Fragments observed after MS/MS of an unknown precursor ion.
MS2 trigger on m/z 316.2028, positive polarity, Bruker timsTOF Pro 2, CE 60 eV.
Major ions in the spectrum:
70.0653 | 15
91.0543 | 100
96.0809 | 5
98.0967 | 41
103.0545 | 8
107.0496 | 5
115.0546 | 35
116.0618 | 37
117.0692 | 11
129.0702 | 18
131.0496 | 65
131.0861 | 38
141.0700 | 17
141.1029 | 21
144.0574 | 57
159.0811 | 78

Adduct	[M+H]+
Neutral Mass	315.1947
Precursor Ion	C18H26N3O2+
Formula	C18H25N3O2
Rdbe	8
Smiles	Cc1c(C(C)NC(=O)NC2CCN(C)CC2)oc2ccccc12
